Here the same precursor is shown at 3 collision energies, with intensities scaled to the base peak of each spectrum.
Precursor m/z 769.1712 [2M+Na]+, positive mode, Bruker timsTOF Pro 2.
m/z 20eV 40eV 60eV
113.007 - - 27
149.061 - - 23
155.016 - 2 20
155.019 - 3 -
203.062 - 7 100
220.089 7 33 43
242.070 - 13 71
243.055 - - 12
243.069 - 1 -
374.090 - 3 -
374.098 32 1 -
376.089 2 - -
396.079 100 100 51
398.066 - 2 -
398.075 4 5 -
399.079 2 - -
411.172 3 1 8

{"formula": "C18H16FN3O3S", "smiles": "Cc1cc(F)ccc1-n1ccc(C(=O)NC(CC(=O)O)c2ccsc2)n1", "name": "3-{[1-(4-fluoro-2-methylphenyl)-1H-pyrazol-3-yl]formamido}-3-(thiophen-3-yl)propanoic acid"}
